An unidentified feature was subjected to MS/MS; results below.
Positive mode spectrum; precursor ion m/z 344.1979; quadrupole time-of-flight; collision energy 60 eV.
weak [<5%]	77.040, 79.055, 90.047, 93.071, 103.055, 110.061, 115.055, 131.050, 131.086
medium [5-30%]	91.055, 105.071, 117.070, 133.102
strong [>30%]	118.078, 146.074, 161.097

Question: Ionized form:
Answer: [M+H]+
Question: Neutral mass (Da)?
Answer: 343.1896
Question: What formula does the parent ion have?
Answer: C19H26N3O3+
Question: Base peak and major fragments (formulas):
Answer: 161.097 C11H13O+; 146.074 C8H8N3+; 133.102 C10H13+; 131.086 C10H11+; 118.078 C9H10+; 117.070 C9H9+; 115.055 C9H7+; 77.040 C6H5+
Question: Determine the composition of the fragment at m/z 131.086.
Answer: C10H11+
Question: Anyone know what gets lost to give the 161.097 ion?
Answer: C8H13N3O2
Question: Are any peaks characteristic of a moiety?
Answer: 77.040 = phenyl
Question: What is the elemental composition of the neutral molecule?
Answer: C19H25N3O3
Question: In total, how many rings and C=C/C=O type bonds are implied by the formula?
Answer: 9
Question: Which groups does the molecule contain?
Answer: amide, benzene ring, alkyne
Question: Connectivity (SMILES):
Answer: C#CCNC(=O)CCNC(=O)CNC(=O)c1ccc(C(C)(C)C)cc1
